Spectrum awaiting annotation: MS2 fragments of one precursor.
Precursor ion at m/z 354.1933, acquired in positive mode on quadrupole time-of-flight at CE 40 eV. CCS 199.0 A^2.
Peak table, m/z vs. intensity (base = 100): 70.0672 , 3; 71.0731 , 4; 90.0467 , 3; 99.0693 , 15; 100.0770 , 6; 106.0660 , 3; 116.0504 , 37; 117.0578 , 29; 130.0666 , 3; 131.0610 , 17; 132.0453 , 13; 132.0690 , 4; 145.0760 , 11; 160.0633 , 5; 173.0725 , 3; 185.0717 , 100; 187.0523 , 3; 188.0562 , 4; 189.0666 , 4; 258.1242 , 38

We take [M+H]+, so the intact neutral weighs 354.1933 - 1.0073 = 353.1860 Da.
Searched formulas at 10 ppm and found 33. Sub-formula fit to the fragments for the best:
C19H23N5O2 +2.4 ppm, 99%
C14H24ClN9 +4.8 ppm, 91%
C14H21F2N9 -7.9 ppm, 72%
C17H22F3N5 +9.3 ppm, 84%
Annotation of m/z 100.0770 as C5H10NO+ requires C19H23N5O2; C14H24ClN9 cannot supply it.
Consensus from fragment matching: C19H23N5O2 (+2.4 ppm error, RDBE 11).
How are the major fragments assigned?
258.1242 C14H16N3O2+, loss of C5H8N2
189.0666 C10H9N2O2+, loss of C9H15N3
185.0717 C11H9N2O+, loss of C8H15N3O
145.0760 C9H9N2+, loss of C10H15N3O2
132.0690 C8H8N2+, loss of C11H16N3O2
131.0610 C8H7N2+, loss of C11H17N3O2
100.0770 C5H10NO+, loss of C14H14N4O
Candidate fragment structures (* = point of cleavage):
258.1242 *Cc1ccc(-c2noc(C3CNCC(C)O3)n2)cc1
100.0770 *C1CNCC(C)O1
Output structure Cc1cc(C)n(Cc2ccc(-c3noc(C4CNCC(C)O4)n3)cc2)n1, formula C19H23N5O2.
